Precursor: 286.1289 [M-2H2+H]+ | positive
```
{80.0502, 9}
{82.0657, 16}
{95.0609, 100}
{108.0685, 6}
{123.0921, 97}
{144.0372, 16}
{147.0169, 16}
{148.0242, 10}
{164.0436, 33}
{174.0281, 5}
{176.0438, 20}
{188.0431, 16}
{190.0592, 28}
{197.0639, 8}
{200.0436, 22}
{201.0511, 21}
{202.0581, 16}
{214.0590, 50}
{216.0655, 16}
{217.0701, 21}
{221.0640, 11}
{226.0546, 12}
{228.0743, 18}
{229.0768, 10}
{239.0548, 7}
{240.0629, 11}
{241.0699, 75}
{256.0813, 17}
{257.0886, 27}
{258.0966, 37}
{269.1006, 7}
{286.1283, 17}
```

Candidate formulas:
C11H23ClF3N3 (-1.2 ppm), C9H19F4N5O (+1.2 ppm), C14H27NOS2 (-1.7 ppm), C14H19N5O2 (-3.3 ppm), C13H24ClN3O2 (-9.6 ppm); 14 CHNOPSFCl formulas within 10 ppm
Elemental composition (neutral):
C14H19N5O2
Neutral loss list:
C2H4 (ethylene) to 258.0966
Structure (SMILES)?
Cn1nc(C2CCCOC2)cc1NC(=O)Cn1cccn1
Which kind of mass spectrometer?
Bruker timsTOF Pro 2
Collision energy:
40 eV
Collision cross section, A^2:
161.6
